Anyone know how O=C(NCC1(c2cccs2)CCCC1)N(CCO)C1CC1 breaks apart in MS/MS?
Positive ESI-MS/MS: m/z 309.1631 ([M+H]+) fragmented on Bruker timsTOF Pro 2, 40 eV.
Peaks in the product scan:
Strong (over 30%): 84.0810 97.0109 102.0917 | Medium (5 to 30%): 128.0713 | Weak (up to 5%): 81.0702 110.9898 165.0736
